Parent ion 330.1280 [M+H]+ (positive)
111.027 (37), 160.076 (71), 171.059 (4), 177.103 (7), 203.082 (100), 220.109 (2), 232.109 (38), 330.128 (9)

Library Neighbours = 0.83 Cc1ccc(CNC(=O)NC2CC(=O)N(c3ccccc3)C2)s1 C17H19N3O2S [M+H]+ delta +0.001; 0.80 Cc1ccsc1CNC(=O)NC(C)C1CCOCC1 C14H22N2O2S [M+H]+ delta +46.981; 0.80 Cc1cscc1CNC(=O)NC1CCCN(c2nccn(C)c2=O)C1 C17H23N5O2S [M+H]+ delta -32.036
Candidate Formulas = C17H19N3O2S (+2.8 ppm), C9H24ClN7S2 (-4.8 ppm), C11H22Cl2FN5O (+6.6 ppm), C9H18ClF2N7O2 (+8.7 ppm); 53 CHNOPSFCl formulas within 10 ppm
Formula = C17H19N3O2S
Groups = lactam; urea; benzene ring; thiophene
Name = 3-[(3-methylthiophen-2-yl)methyl]-1-(5-oxo-1-phenylpyrrolidin-3-yl)urea
Smiles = c1cccc(N2CC(NC(=O)NCc3sccc3C)CC2=O)c1
Instrument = Bruker timsTOF Pro 2
Collision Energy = 20 eV
Ccs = 253.4
